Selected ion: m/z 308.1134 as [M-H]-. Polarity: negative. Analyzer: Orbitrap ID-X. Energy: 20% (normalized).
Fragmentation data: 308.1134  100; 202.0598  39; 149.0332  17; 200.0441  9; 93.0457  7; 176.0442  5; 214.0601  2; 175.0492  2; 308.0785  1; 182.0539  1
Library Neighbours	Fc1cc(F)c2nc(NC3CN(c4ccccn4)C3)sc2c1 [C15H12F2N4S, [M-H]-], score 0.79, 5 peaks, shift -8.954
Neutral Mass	309.1201
Formula	C14H14F3N5
Smiles	Cc1nc(NC2CN(c3ccccn3)C2)cc(C(F)(F)F)n1
Name	2-methyl-N-[1-(pyridin-2-yl)azetidin-3-yl]-6-(trifluoromethyl)pyrimidin-4-amine
